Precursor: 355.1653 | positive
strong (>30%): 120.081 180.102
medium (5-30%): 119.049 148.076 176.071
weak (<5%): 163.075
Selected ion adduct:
[M+H]+
Deduce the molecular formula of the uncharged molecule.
C20H22N2O4
Functional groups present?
ester, amide, methoxy, benzene ring
Structure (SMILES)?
COC(=O)C(Cc1ccccc1)NC(=O)CNC(=O)c1ccc(C)cc1
Which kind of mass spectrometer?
Orbitrap ID-X
Collision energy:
NCE 20%
